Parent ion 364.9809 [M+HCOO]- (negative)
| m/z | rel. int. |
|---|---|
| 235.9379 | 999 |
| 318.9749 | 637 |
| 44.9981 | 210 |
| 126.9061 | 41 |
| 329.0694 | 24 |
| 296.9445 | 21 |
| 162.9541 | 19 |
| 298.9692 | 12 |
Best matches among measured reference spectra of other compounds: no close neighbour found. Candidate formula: C10H10FIN2O. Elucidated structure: Fc1cc(I)ccc1NC(=O)NC1CC1. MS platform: Orbitrap ID-X. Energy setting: NCE 20%.
